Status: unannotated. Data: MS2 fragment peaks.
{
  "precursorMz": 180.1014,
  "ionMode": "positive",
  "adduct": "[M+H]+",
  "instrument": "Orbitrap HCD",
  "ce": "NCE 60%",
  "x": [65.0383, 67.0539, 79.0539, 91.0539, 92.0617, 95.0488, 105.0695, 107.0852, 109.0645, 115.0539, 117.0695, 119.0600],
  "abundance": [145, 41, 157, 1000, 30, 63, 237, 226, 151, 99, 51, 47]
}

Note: [M+H]+ assumed; M = 180.1014 - 1.0073 = 179.0941 Da.
With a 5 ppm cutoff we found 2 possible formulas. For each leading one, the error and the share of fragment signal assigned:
C5H14ClN5 +2.0 ppm, 0%
C10H13NO2 -2.8 ppm, 93%
Evidence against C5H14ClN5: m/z 91.0539 is matched only by C7H7+ from C10H13NO2.
The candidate C10H13NO2 wins on explained fragment intensity; error -2.8 ppm, RDBE 5.
How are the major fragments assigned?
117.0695 C9H9+, loss of CH5NO2
115.0539 C9H7+, loss of CH7NO2
107.0852 C8H11+, loss of C2H3NO2
105.0695 C8H9+, loss of glycine (C2H5NO2)
92.0617 C7H8+, loss of C3H6NO2
91.0539 C7H7+, loss of C3H7NO2; benzyl/tropylium
Portions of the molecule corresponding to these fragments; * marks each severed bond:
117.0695 *C(*)c1cc(C)cc(C)c1
115.0539 *C(*)c1cc(C)cc(C)c1
107.0852 *c1cc(C)cc(C)c1
105.0695 *c1cc(C)cc(C)c1
Assigned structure Cc1cc(C)cc(C(N)C(=O)O)c1; molecular formula C10H13NO2.
Similar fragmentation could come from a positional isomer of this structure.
